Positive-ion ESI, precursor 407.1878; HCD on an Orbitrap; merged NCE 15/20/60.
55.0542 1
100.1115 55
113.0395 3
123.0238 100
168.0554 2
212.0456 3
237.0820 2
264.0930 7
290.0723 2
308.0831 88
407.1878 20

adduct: [M+H]+
candidate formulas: C23H23FN4O2 (0.0 ppm), C14H26N6O8 (-1.7 ppm), C19H32Cl2N2O3 (+3.8 ppm), C26H30S2 (+4.0 ppm), C15H22N10O4 (-5.0 ppm); 66 CHNOPSFCl formulas within 5 ppm
formula: C23H23FN4O2
precursor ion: C23H24FN4O2+
fragments: 308.0831 C17H11FN3O2+, 123.0238 C7H4FO+, 100.1115 C6H14N+
groups: amide; benzene ring; pyrazole; aryl fluoride
smiles: O=C(Nc1c(C(=O)N2CCCCCC2)cnn1-c1ccccc1)c1cccc(F)c1
